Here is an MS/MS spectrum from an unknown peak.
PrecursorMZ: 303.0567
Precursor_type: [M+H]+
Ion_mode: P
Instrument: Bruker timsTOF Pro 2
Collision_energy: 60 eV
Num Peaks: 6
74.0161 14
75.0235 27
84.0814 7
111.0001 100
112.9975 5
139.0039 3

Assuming [M+H]+, subtracting the adduct gives 303.0567 - 1.0073 = 302.0494 Da for the neutral.
Taking C12H15ClN2O3S from the 66 candidates at 10 ppm (+0.8 ppm error, RDBE 6).
Major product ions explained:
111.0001 C6H4Cl+, loss of C6H12N2O3S
84.0814 C5H10N+, loss of C7H6ClNO3S; tetrahydropyridinium (piperidine type)
75.0235 C6H3+, loss of C6H13ClN2O3S
74.0161 C6H2+, loss of C6H14ClN2O3S
Interpreted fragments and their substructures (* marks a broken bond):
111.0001 *c1ccccc1Cl
75.0235 *c1ccccc1*
74.0161 *c1ccccc1*
Pretty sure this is 2-chloro-N-(2-methyl-6-oxopiperidin-3-yl)benzene-1-sulfonamide, C12H15ClN2O3S, SMILES O=S(=O)(NC1CCC(=O)NC1C)c1ccccc1Cl.
